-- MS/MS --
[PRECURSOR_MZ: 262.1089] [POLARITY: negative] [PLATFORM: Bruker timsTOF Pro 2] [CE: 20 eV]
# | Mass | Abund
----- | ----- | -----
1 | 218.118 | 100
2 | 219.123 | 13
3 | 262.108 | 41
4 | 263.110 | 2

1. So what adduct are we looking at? [M-H]-
2. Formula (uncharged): C14H17NO4
3. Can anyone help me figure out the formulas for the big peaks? 218.118 C13H16NO2-
4. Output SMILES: CC1CCC(C(=O)NCc2ccc(C(=O)O)cc2)O1
